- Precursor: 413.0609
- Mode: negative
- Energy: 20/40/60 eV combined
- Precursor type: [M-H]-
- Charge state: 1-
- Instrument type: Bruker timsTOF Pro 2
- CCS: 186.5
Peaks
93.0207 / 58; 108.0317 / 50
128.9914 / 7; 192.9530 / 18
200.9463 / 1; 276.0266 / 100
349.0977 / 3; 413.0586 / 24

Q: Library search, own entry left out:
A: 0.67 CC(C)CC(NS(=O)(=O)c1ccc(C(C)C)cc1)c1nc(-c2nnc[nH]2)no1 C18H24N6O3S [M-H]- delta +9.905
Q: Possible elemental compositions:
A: C18H17F2O7P (+0.4 ppm), C23H20ClFS2 (+0.7 ppm), C15H16ClFN6O3S (+1.1 ppm), C21H16F2N2OS2 (+2.3 ppm); 285 CHNOPSFCl formulas within 10 ppm
Q: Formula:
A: C15H16ClFN6O3S
Q: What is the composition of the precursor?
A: C15H15ClFN6O3S-
Q: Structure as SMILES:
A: CC(C)CC(NS(=O)(=O)c1ccc(F)c(Cl)c1)c1nc(-c2nnc[nH]2)no1
Q: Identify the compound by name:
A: 3-chloro-4-fluoro-N-{3-methyl-1-[3-(4H-1,2,4-triazol-3-yl)-1,2,4-oxadiazol-5-yl]butyl}benzene-1-sulfonamide
